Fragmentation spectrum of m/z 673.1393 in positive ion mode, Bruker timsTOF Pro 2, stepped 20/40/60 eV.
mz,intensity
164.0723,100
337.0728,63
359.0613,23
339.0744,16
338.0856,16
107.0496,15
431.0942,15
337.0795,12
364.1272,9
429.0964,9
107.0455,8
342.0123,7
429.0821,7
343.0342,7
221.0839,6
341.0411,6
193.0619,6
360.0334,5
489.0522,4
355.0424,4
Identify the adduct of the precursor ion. [2M+H]+
Elemental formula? C16H14ClFN2O3
Which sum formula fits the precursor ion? C32H29Cl2F2N4O6+
What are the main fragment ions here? 107.0496 C7H7O+
Characteristic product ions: 107.0496 = hydroxybenzyl
Structure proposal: NC(=O)COc1ccc(CNC(=O)c2cccc(F)c2Cl)cc1
